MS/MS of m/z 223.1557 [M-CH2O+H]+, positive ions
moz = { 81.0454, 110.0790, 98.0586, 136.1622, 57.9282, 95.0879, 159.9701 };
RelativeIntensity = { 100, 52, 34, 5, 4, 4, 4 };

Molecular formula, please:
C12H20N4O2
Can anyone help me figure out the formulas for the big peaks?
98.0586 C5H8NO+, 81.0454 C4H5N2+
Can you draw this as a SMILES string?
N1(C(=O)NCc2cnn(CCOC)c2)CCCC1
Instrument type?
Bruker timsTOF Pro 2
CE:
60 eV
CCS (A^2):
155.7
